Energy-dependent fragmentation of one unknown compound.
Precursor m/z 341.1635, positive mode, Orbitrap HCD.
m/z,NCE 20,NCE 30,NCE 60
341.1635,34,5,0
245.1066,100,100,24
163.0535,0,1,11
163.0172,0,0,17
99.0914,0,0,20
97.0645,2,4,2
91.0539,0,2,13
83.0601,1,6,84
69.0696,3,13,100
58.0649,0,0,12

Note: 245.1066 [C9H17N4O2S+] is the top peak at low CE, replaced by 69.0696 [C5H9+] once the energy is high.
adduct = [M+H]+
fragments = 245.1066 C9H17N4O2S+, 163.0535 C5H11N2O2S+, 99.0914 C5H11N2+, 83.0601 C4H7N2+, 69.0696 C5H9+, 58.0649 C3H8N+
formula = C15H24N4O3S
smiles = Cn1cnc(S(=O)(=O)N2CCCN(C(=O)C3CCCC3)CC2)c1
